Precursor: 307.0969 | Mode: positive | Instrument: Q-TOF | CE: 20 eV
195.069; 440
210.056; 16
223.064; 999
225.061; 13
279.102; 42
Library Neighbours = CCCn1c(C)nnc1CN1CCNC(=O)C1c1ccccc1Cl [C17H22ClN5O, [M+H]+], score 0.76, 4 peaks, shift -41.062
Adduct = [M+H]+
Formula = C14H15ClN4O2
Neutral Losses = CO (carbon monoxide) to 279.102
Smiles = Cc1noc(CN2CCNC(=O)C2c2ccccc2Cl)n1
